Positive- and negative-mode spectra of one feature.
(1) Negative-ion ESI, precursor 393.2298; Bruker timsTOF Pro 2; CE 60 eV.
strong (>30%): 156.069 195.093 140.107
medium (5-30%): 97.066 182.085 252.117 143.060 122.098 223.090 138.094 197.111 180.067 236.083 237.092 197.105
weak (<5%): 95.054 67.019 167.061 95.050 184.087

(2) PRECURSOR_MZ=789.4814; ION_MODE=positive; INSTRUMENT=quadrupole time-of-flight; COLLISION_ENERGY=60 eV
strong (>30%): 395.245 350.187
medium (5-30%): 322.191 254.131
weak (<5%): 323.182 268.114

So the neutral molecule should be 394.2371 from 393.2298 as [M-H]-, 394.2371 from 789.4814 as [2M+H]+.
FORMULA: C23H30N4O2
FRAGMENTS: from the [2M+H]+ precursor, 395.245 C23H31N4O2+, 350.187 C21H24N3O2+, 322.191 C20H24N3O+, 254.131 C15H16N3O+
SMILES: CN(C)C(=O)C1(CNC(=O)C2CCn3c(cnc3-c3ccccc3)C2)CCCC1
NAME: N-{[1-(dimethylcarbamoyl)cyclopentyl]methyl}-3-phenyl-5H,6H,7H,8H-imidazo[1,5-a]pyridine-7-carboxamide
